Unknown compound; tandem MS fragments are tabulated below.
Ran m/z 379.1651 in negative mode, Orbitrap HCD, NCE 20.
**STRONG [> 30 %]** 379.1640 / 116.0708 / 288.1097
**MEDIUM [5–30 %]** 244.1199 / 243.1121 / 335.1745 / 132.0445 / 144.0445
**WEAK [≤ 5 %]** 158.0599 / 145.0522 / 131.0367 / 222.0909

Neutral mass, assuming [M-H]-: 379.1651 + 1.0073 = 380.1724 Da.
5 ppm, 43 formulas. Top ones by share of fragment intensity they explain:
C12H22F2N8O4 -2.2 ppm, 92%
C22H24N2O4 -3.2 ppm, 100%
C13H26FN6O4P -3.5 ppm, 92%
Taking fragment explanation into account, C22H24N2O4 ranks highest (-3.2 ppm; RDBE 12).
Working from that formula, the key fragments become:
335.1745 C21H23N2O2-, loss of carbon dioxide (CO2)
288.1097 C15H16N2O4-, loss of C7H7
244.1199 C14H16N2O2-, loss of C8H7O2
243.1121 C14H15N2O2-, loss of C8H8O2
116.0708 C5H10NO2-, loss of C17H13NO2
Bond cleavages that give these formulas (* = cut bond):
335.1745 *C(NC(=O)Cn1ccc2ccc(OCc3ccccc3)cc21)C(C)C
288.1097 *Oc1ccc2ccn(CC(=O)NC(C(=O)O)C(C)C)c2c1
244.1199 *Oc1ccc2ccn(CC(=O)NC(*)C(C)C)c2c1
243.1121 *Oc1ccc2ccn(CC(=O)NC(*)C(C)C)c2c1
In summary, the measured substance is CC(C)C(NC(=O)Cn1ccc2ccc(OCc3ccccc3)cc21)C(=O)O, of composition C22H24N2O4.
